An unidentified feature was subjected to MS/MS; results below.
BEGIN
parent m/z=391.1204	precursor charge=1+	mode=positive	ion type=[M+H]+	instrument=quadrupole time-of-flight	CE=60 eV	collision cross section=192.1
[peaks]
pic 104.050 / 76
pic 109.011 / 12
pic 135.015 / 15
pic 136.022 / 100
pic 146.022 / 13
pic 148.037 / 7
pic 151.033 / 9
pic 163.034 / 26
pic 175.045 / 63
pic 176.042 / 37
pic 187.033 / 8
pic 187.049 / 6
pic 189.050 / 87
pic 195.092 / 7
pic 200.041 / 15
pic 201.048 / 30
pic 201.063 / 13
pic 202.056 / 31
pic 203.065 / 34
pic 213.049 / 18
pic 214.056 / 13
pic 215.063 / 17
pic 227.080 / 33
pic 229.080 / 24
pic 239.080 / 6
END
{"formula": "C19H17F3N4S", "smiles": "FC(F)(F)c1ccnc(N2CCC(c3nc(-c4ccncc4)cs3)CC2)c1"}
